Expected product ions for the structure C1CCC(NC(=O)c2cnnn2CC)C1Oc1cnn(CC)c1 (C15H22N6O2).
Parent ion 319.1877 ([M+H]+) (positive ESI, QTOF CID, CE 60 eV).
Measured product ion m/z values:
big peaks [above 30% of base peak]: 84.081 [C5H10N+] 85.040 [C3H5N2O+] 96.056 [C4H6N3+] 113.072 [C5H9N2O+] 124.088 [C6H10N3+]
mid-size peaks [5-30%]: 70.040 [C2H4N3+] 80.050 [C5H6N+] 81.045 [C4H5N2+] 82.053 [C4H6N2+] 82.066 [C5H8N+] 95.061 [C5H7N2+] 96.019 [C3H2N3O+] 97.040 [C4H5N2O+] 111.079 122.072 [C6H8N3+] 123.092 [C7H11N2+]
